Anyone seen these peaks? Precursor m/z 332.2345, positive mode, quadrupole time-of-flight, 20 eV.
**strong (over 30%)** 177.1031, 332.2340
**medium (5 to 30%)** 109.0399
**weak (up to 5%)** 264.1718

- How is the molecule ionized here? [M+H]+
- Which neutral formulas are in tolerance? C12H29N9S (+1.7 ppm), C19H29N3O2 (+3.8 ppm), C16H30F5N (-7.9 ppm); 13 CHNOPSFCl formulas within 10 ppm
- Best-fit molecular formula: C19H29N3O2
- Compute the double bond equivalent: 7
- What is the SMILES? c1nn(C2CCCC2)c(C)c1C(=O)N1CCC(C2CCCO2)CC1
- Identified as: 1-(1-cyclopentyl-5-methyl-1H-pyrazole-4-carbonyl)-4-(oxolan-2-yl)piperidine
